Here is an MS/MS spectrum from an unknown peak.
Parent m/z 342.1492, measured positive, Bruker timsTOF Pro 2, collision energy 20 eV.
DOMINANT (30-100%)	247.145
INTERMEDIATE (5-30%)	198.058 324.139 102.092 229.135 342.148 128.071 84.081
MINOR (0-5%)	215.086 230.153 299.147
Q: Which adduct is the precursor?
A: [M+H]+
Q: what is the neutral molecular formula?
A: C15H23N3O4S
Q: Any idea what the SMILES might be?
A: CNS(=O)(=O)Cc1ccc(CNC(=O)N2CCC(O)CC2)cc1
